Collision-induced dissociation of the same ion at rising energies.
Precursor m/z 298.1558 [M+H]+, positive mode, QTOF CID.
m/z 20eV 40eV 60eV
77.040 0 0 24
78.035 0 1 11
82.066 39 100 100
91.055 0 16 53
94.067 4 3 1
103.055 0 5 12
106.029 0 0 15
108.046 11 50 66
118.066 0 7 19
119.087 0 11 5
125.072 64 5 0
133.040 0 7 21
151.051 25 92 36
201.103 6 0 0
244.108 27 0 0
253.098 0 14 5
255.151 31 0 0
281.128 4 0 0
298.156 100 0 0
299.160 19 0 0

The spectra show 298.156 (C17H20N3O2+) as the strongest signal at low energy, with 82.066 (C5H8N+) taking its place at high energy.
FRAGMENTS	255.151 C16H19N2O+, 253.098 C15H13N2O2+, 244.108 C13H14N3O2+, 151.051 C7H7N2O2+, 133.040 C7H5N2O+, 125.072 C6H9N2O+, 119.087 C9H11+, 118.066 C8H8N+
FORMULA	C17H19N3O2
SMILES	Cn1cc(C(N)=O)cc1C(=O)Nc1ccc(C2CCC2)cc1
